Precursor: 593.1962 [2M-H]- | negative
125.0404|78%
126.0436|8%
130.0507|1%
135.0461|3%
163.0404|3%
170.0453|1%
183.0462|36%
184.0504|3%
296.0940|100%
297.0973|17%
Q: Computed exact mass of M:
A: 297.1013
Q: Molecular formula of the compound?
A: C14H16FNO5
Q: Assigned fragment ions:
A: 296.0940 C14H15FNO5-, 125.0404 C7H6FO-
Q: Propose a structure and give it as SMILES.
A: Cc1ccc(F)c(OCC(=O)N2CCOCC2C(=O)O)c1
Q: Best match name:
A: 4-[2-(2-fluoro-5-methylphenoxy)acetyl]morpholine-3-carboxylic acid
Q: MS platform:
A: Bruker timsTOF Pro 2
Q: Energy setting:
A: stepped 20/40/60 eV
Q: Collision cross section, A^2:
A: 229.6
